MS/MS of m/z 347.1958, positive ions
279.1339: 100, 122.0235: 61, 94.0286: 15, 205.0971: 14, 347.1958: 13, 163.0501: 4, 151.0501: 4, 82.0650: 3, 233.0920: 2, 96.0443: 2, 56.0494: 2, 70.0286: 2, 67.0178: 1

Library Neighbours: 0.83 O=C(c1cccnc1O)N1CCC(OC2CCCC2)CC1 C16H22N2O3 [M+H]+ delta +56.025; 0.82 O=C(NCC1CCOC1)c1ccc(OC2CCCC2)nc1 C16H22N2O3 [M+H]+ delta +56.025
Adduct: [M+H]+
Formula: C19H26N2O4
Precursor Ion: C19H27N2O4+
Smiles: CCOC(=O)C1CCN(C(=O)c2ccnc(OC3CCCC3)c2)CC1
Instrument: Orbitrap ID-X
Collision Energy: merged NCE 15/20/30/60
